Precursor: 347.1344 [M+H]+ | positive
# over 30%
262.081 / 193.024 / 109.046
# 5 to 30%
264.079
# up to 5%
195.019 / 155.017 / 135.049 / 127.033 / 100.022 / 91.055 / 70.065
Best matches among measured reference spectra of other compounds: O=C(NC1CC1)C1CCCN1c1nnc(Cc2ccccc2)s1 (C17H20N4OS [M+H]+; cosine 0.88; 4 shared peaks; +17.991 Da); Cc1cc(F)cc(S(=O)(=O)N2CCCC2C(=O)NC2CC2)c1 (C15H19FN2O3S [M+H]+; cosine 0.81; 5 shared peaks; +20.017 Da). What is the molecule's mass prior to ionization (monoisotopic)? 346.1264. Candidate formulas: C16H18N4O5 (-1.7 ppm), C17H19FN4OS (+2.2 ppm), C13H19FN4O6 (-5.0 ppm), C11H19ClF4N6 (-7.1 ppm), C10H24FN4O4PS (+9.0 ppm); 77 CHNOPSFCl formulas within 10 ppm. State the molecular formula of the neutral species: C17H19FN4OS. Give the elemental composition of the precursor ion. C17H20FN4OS+. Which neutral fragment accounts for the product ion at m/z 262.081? C4H7NO. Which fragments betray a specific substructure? 109.046 = fluorobenzyl. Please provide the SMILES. O=C(NC1CC1)C1CCCN1c1nnc(Cc2ccc(F)cc2)s1. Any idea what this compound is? N-cyclopropyl-1-{5-[(4-fluorophenyl)methyl]-1,3,4-thiadiazol-2-yl}pyrrolidine-2-carboxamide. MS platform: Bruker timsTOF Pro 2. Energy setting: 40 eV. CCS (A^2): 185.5.
